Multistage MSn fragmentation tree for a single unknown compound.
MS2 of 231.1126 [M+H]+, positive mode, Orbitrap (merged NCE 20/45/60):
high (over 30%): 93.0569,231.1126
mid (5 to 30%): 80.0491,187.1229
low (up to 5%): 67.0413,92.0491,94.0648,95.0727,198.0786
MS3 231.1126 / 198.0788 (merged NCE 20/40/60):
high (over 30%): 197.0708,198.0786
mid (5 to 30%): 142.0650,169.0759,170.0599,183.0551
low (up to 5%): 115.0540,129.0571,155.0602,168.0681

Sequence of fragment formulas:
C13H15N2O2+, minus CH5O gives C12H10N2O+
{"formula": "C13H14N2O2", "smiles": "Cc1cc(C(=O)O)c(C)n1Cc1ccncc1"}
